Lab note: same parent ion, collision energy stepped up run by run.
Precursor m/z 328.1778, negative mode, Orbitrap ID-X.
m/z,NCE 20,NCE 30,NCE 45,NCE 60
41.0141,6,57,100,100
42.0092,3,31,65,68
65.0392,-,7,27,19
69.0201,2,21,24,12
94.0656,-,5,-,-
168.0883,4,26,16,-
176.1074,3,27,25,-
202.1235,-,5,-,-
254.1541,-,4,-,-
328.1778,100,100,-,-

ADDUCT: [M-H]-
FRAGMENTS: 176.1074 C11H14NO-; 168.0883 C6H10N5O-; 69.0201 CHN4-; 65.0392 C5H5-
FORMULA: C17H23N5O2
SMILES: CCC(CC(=O)N1CCC(O)(c2nn[nH]n2)CC1)c1ccccc1
